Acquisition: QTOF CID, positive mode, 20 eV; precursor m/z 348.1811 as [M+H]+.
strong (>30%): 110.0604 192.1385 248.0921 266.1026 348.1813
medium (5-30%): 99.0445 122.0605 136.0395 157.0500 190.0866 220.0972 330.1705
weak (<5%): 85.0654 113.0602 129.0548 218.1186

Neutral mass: 347.1733. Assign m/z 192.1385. C12H18NO+. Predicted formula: C19H25NO5. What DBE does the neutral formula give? 8. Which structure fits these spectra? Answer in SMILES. O=C(O)C1(C(=O)Nc2cccc(OC3CCCCC3)c2)CCOCC1.
